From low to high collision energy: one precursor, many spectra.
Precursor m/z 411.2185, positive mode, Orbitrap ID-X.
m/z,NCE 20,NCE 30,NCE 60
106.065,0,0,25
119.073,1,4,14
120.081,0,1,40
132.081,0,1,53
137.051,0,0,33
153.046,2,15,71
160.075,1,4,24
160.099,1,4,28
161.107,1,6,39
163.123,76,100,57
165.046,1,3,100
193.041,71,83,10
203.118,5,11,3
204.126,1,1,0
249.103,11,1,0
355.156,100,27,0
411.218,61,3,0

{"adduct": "[M+H]+", "fragments": "249.103 C13H14FN2O2+; 203.118 C12H15N2O+; 193.041 C9H6FN2O2+; 165.046 C8H6FN2O+; 163.123 C10H15N2+; 161.107 C10H13N2+; 160.099 C10H12N2+; 160.075 C10H10NO+", "formula": "C23H27FN4O2", "smiles": "CC(C)(C)n1c(=O)c2ccc(F)cc2n1CC(=O)N1CCN(c2ccccc2)CC1", "name": "2-TERT-BUTYL-6-FLUORO-1-[2-OXO-2-(4-PHENYLPIPERAZIN-1-YL)ETHYL]-2,3-DIHYDRO-1H-INDAZOL-3-ONE"}
